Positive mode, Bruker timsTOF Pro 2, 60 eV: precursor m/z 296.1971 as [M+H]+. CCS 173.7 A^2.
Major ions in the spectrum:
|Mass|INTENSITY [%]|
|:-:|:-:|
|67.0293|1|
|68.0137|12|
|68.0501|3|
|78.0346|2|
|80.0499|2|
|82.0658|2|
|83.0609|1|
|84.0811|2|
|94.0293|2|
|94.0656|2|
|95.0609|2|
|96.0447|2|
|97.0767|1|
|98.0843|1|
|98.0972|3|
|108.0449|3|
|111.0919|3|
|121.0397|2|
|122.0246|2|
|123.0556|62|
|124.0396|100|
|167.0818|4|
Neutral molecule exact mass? 295.1896. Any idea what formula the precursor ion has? C15H26N3O3+. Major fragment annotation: 167.0818 C8H11N2O2+, 124.0396 C6H6NO2+, 123.0556 C6H7N2O+, 68.0137 C3H2NO+. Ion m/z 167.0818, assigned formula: C8H11N2O2+. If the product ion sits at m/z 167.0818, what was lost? C7H15NO. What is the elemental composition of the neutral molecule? C15H25N3O3. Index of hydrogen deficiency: 5. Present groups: amide; alcohol; tertiary amine; piperazine. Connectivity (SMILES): CCc1ocnc1C(=O)N1CCN(CC(C)(C)O)CC1C.
